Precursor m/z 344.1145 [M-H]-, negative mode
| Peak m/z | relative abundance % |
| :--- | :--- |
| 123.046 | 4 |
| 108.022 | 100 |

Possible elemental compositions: C18H19NO6 (+1.6 ppm), C9H18F3N7O2S (+6.7 ppm), C14H20F5NOS (+9.3 ppm), C12H17F2N7OS (+10.0 ppm); 67 CHNOPSFCl formulas within 10 ppm. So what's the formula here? C18H19NO6. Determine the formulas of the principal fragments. 123.046 C7H7O2-, 108.022 C6H4O2-. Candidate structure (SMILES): COc1ccccc1OCc1ccc(C(=O)N2CCCC2C(=O)O)o1. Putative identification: 1-{5-[(2-methoxyphenoxy)methyl]furan-2-carbonyl}pyrrolidine-2-carboxylic acid. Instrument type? Bruker timsTOF Pro 2. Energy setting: 60 eV. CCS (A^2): 179.6.
